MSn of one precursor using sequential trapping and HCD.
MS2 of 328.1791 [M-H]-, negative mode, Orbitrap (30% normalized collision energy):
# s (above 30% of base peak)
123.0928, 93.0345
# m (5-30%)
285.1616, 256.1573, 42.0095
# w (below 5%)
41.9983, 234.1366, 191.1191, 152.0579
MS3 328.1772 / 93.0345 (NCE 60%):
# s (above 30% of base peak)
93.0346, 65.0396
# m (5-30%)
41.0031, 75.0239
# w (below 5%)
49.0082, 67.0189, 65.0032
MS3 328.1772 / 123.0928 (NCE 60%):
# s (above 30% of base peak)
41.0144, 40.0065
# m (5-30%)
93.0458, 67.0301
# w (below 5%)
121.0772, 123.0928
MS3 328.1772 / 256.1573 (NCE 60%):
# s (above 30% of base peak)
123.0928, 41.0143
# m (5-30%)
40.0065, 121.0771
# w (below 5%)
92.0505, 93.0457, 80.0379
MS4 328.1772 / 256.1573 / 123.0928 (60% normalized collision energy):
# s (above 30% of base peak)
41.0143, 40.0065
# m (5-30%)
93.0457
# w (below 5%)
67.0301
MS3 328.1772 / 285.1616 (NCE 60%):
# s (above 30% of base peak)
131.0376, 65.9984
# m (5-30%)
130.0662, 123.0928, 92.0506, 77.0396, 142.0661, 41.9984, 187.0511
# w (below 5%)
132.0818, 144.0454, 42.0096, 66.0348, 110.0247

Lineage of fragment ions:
C17H22N5O2-, minus C11H17N5O gives C6H5O-
C17H22N5O2-, minus C3H4O2 gives C14H18N5-
1. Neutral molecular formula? C17H23N5O2
2. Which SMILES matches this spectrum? CC(Oc1ccccc1)C(=O)NCc1nnnn1C1CCCCC1
